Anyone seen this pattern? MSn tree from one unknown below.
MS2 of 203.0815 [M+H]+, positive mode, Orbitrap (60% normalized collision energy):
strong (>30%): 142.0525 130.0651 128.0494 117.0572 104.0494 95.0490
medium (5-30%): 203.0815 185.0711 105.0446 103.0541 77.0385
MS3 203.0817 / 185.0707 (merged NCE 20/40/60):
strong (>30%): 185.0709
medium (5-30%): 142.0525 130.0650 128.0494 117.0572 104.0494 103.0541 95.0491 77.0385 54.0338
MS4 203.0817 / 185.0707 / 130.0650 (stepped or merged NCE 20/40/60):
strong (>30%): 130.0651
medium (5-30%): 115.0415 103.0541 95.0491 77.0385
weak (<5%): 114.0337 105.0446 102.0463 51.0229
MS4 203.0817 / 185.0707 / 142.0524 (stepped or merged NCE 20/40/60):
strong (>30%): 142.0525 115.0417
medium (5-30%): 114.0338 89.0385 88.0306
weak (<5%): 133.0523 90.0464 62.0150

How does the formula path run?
C11H11N2O2+, minus H2O gives C11H9N2O+, minus C2HNO gives C9H8N+
C11H11N2O2+, minus H2O gives C11H9N2O+, minus C2H3O gives C9H6N2+
FORMULA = C11H10N2O2
SMILES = n1(-c2ccccc2)cc(C)c(C(=O)O)n1
NAME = 4-methyl-1-phenyl-1H-pyrazole-3-carboxylic acid
